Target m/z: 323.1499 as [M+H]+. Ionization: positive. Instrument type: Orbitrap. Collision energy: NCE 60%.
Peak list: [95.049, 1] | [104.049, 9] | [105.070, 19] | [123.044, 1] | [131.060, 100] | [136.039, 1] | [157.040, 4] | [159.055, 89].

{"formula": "C18H18N4O2", "smiles": "O=C(NCCc1ccccc1)NCc1nccnc1-c1ccoc1", "name": "3-{[3-(furan-3-yl)pyrazin-2-yl]methyl}-1-(2-phenylethyl)urea"}
